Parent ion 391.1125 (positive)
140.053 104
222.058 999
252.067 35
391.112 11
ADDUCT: [M+H]+
NEUTRAL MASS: 390.1050
FORMULA: C19H19FN2O4S
FRAGMENTS: 252.067 C12H11FNO4+, 222.058 C11H12NO2S+, 140.053 C7H10NS+
SMILES: O=C(CCC(=O)N1CCc2sccc2C1)NC(C(=O)O)c1ccccc1F
INSTRUMENT: Orbitrap ID-X
COLLISION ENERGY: NCE 15%
